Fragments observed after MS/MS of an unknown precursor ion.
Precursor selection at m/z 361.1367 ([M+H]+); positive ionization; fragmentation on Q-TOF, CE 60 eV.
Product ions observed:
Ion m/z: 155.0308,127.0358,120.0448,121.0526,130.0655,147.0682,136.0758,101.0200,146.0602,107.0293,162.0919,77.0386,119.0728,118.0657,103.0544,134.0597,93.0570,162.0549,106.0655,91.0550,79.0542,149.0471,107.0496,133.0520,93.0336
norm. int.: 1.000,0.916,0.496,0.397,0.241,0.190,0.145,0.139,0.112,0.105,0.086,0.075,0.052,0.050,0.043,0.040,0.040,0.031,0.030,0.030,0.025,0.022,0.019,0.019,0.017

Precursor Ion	C19H19F2N2O3+
Diagnostic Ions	77.0386 = phenyl
Formula	C19H18F2N2O3
Name	2,5-difluoro-N-[1-(2-methoxyphenyl)-2-oxopyrrolidin-3-yl]-4-methylbenzamide
Smiles	COc1ccccc1N1CCC(NC(=O)c2cc(F)c(C)cc2F)C1=O
